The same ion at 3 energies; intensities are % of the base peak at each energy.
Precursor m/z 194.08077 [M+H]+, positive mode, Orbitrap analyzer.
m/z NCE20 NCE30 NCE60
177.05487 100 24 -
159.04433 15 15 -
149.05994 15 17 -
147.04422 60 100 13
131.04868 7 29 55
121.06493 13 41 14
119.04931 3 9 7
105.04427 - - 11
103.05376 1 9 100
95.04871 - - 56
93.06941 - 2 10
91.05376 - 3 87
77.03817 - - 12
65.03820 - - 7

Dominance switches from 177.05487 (C10H9O3+) to 103.05376 (C8H7+) across the collision energy range.
1. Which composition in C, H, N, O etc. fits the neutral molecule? C10H11NO3
2. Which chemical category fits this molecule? Carboxylic acids and derivatives
3. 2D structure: NC1(C(=O)O)CCOc2ccccc21
